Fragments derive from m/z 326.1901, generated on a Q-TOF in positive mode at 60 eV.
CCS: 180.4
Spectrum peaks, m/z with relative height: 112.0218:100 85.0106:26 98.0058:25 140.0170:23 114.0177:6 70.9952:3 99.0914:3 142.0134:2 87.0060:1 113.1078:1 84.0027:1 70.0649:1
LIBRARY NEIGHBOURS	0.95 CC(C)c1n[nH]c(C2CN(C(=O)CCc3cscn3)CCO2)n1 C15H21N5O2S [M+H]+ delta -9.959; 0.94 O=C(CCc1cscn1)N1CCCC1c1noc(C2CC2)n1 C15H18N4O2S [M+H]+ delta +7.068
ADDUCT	[M+H]+
FORMULA	C16H27N3O2S
SMILES	CC(C)(C)C(O)CN1CCN(C(=O)CCc2cscn2)CC1
